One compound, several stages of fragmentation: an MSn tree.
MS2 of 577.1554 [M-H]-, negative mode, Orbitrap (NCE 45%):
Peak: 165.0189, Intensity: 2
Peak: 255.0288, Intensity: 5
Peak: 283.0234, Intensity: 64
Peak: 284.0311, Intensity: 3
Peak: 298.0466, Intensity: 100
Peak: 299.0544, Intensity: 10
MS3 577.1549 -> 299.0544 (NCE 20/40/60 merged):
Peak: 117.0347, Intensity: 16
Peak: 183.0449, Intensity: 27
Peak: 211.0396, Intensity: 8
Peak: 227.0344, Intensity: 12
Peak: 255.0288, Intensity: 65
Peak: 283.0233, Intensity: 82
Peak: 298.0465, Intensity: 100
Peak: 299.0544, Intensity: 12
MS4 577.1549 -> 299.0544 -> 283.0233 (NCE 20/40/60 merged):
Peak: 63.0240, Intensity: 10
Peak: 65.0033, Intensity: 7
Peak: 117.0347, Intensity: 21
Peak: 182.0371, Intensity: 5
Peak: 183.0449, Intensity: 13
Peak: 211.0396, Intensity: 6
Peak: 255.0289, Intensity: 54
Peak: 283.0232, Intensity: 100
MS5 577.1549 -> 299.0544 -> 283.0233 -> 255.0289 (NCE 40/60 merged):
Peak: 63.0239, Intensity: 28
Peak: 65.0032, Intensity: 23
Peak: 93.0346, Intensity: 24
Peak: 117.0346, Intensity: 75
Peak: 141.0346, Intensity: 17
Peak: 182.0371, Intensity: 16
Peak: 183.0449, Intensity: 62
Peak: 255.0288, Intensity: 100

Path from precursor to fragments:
C27H29O14- -(C11H18O8)-> C16H11O6- -(CH4)-> C15H7O6- -(CO)-> C14H7O5-
{"formula": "C27H30O14", "smiles": "COc1cc(O)c2c(=O)c(OC3OC(CO)C(O)C3OC3OC(C)C(O)C(O)C3O)c(-c3ccc(O)cc3)oc2c1"}
